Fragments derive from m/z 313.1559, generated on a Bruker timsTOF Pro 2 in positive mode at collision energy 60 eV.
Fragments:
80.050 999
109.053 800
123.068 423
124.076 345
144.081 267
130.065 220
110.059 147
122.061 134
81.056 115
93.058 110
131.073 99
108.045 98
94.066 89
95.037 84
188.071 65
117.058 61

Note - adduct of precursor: [M+H]+. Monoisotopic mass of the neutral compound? 312.1474. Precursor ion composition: C18H21N2O3+. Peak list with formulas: 123.068 C7H9NO+; 109.053 C6H7NO+; 80.050 C5H6N+. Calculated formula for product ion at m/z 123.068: C7H9NO+. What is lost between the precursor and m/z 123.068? C11H12NO2. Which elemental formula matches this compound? C18H20N2O3. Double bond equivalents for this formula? 10. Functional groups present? ester, methoxy, aniline nitrogen, benzene ring, pyridine. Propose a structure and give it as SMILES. COC(=O)c1cccc2c1CCCN2Cc1cncc(OC)c1. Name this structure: methyl 1-[(5-methoxypyridin-3-yl)methyl]-1,2,3,4-tetrahydroquinoline-5-carboxylate.
